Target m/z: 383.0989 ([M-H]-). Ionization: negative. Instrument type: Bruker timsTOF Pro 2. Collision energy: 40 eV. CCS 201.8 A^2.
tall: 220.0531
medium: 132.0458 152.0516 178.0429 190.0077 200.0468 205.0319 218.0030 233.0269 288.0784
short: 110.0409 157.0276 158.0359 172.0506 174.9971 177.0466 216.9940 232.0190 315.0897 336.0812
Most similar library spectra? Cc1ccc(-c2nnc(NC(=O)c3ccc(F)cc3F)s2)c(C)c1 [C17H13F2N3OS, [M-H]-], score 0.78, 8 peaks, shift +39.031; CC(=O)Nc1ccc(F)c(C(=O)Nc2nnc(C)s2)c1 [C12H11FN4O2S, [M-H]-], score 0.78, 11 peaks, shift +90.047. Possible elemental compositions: C11H25Cl2F2N4O2P (+0.4 ppm), C19H17FN4O2S (+1.4 ppm), C19H22F2O2S2 (+8.5 ppm); 164 CHNOPSFCl formulas within 10 ppm. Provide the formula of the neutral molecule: C19H17FN4O2S. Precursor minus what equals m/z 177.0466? C10H10N2OS. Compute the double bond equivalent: 13. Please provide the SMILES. CC(=O)Nc1ccc(F)c(C(=O)Nc2nnc(-c3ccc(C)cc3C)s2)c1.
